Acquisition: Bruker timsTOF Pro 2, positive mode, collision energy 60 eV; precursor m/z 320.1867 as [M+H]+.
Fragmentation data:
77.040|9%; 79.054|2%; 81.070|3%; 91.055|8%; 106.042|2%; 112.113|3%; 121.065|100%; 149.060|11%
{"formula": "C18H25NO4", "smiles": "COc1ccc2c(c1)OCC2CC(=O)N(C)CC1CCCC1O"}
